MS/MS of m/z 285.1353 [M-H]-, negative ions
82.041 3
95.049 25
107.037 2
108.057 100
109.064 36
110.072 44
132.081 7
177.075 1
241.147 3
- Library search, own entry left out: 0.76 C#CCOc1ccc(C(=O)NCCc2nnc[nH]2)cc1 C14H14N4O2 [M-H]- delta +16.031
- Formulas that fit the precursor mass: C11H23FO7 (-0.7 ppm), C15H18N4O2 (-1.4 ppm), C7H20ClFN8O (-2.4 ppm), C8H15FN10O (+4.0 ppm), C11H14N10 (+8.0 ppm); 23 CHNOPSFCl formulas within 10 ppm
- Neutral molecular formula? C15H18N4O2
- Which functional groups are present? carboxylic acid, tertiary amine, benzene ring
- Write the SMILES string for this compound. Cc1n[nH]c(C(C)N2Cc3ccccc3C(C(=O)O)C2)n1
- Instrument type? Bruker timsTOF Pro 2
- Collision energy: 40 eV
- Collision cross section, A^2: 168.4
